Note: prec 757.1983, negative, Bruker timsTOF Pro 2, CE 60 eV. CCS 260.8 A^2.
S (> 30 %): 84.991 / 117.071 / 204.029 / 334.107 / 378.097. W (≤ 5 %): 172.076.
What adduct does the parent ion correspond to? [2M-H]-
If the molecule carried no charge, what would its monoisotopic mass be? 379.1031
Any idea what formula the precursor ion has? C38H31F6N2O8-
Interpreted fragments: 172.076 C11H10NO-, 117.071 C9H9-, 84.991 CF3O-
Formula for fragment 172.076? C11H10NO-
Empirical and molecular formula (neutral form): C19H16F3NO4
Index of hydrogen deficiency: 11
Please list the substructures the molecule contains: carboxylic acid, amide, benzene ring, pyrrolidine, trifluoromethyl
Top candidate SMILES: O=C(O)C1CN(C(=O)c2ccccc2OC(F)(F)F)CC1c1ccccc1
